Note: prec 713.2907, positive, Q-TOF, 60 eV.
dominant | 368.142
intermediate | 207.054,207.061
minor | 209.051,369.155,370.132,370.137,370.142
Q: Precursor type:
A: [2M+Na]+
Q: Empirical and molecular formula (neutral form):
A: C18H23N3O2S
Q: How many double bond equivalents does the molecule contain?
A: 9
